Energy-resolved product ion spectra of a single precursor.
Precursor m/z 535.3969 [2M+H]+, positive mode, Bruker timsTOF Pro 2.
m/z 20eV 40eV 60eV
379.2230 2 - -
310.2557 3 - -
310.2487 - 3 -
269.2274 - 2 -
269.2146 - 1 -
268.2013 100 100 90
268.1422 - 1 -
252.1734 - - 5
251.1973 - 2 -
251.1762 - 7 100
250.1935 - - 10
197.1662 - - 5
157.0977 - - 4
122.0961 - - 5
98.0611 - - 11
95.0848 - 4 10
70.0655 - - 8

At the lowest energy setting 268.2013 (C14H26N3O2+) is the base peak; at the highest, 251.1762 (C14H23N2O2+) is.
1. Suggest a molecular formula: C14H25N3O2
2. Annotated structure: CC(=O)N1CCC(C(=O)N2CCCC(C)C2CN)C1
